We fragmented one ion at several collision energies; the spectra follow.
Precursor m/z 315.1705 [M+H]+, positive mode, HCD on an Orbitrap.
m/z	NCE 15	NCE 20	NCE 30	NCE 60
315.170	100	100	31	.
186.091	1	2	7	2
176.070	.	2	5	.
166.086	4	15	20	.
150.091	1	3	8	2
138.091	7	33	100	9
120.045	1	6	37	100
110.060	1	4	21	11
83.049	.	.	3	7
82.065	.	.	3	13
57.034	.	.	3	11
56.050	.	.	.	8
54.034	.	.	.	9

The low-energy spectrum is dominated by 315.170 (C18H23N2O3+), the high-energy spectrum by 120.045 (C7H6NO+).
Fragments	166.086 C9H12NO2+, 138.091 C8H12NO+, 120.045 C7H6NO+, 110.060 C6H8NO+, 82.065 C5H8N+, 57.034 C3H5O+
Formula	C18H22N2O3
Smiles	CCc1noc(CC)c1CC(=O)N1c2ccccc2OCC1C
